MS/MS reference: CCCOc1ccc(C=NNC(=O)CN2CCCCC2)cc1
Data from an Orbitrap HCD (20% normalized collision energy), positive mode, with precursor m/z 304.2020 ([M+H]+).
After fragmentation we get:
strong (>30%): 98.096 304.202
medium (5-30%): 124.076 141.102 149.096
